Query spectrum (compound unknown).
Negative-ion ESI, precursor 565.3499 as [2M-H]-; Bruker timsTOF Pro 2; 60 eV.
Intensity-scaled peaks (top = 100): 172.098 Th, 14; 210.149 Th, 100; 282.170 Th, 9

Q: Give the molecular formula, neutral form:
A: C15H25NO4
Q: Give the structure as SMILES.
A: O=C(O)CCN(C(=O)C1CCCCC1)C1CCOCC1
